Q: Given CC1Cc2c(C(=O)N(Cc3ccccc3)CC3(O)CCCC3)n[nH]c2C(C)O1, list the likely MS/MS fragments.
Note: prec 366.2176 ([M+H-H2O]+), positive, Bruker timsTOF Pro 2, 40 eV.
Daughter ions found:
81.070 ... 0.04 | 91.054 ... 1.00 | 96.081 ... 0.03 | 117.070 ... 0.03 | 129.070 ... 0.13 | 135.056 ... 0.25 | 143.086 ... 0.03 | 171.117 ... 0.03 | 177.066 ... 0.06 | 179.082 ... 0.79 | 188.144 ... 0.12 | 225.103 ... 0.03
CCS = 192.4
